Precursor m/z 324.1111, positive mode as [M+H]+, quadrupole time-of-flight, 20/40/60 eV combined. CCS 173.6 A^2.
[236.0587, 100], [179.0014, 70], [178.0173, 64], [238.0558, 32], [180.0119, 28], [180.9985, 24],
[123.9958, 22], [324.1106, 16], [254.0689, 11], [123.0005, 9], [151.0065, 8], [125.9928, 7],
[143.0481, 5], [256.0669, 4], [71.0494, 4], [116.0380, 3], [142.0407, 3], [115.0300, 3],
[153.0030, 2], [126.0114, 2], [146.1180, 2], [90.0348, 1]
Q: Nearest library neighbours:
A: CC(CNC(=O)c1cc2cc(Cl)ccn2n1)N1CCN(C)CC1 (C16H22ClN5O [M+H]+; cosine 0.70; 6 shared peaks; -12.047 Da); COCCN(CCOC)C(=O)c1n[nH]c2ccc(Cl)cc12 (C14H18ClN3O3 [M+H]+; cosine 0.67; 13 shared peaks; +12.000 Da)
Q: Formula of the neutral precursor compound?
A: C15H18ClN3O3
Q: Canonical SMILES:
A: CC(COC1CCOC1)NC(=O)c1n[nH]c2ccc(Cl)cc12
